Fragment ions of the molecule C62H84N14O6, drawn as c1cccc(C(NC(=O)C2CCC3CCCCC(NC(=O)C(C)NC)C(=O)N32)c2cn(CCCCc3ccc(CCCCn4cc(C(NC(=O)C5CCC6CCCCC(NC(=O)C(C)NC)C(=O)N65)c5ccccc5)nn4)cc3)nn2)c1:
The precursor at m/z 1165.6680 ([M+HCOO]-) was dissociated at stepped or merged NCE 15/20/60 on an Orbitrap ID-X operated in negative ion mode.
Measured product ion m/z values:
101.0716 = 595
112.0401 = 208
189.1030 = 339
206.1292 = 747
291.1815 = 1000
1119.6565 = 583
